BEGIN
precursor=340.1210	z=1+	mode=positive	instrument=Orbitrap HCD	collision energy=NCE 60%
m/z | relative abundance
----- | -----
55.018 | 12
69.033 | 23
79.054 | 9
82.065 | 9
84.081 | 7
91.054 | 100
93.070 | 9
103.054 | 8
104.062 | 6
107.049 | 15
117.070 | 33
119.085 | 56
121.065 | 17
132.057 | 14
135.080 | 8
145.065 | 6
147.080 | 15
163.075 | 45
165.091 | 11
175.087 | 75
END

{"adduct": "[M+H]+", "formula": "C16H21NO5S", "smiles": "C1(C)(C)Cc2cc(S(=O)(=O)N3CCC(C(=O)O)C3C)ccc2O1"}
